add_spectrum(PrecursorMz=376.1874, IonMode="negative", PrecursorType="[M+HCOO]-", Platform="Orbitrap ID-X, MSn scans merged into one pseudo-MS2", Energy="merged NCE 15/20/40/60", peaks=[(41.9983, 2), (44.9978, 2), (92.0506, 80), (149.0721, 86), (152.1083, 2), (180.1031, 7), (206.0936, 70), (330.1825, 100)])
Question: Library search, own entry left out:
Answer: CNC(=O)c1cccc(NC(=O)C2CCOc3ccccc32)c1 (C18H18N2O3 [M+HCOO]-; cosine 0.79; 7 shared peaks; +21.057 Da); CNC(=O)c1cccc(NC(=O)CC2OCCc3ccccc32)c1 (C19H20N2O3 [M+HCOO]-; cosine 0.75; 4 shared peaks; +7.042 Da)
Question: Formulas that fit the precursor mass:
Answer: C15H29ClF3NO (+0.7 ppm), C18H25N3O3 (-1.2 ppm), C9H27FN7O3P (-1.5 ppm); 14 CHNOPSFCl formulas within 5 ppm
Question: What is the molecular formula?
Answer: C18H25N3O3
Question: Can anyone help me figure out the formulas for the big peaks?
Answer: 330.1825 C18H24N3O3-; 206.0936 C10H12N3O2-; 180.1031 C10H14NO2-; 149.0721 C8H9N2O-; 92.0506 C6H6N-
Question: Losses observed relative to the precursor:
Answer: CH2O2 (formic acid from the adduct) to 330.1825
Question: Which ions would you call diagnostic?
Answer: 41.9983 = cyanate
Question: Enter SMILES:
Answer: CNC(=O)c1ccc(NC(=O)CNC(=O)CCC2CCCC2)cc1
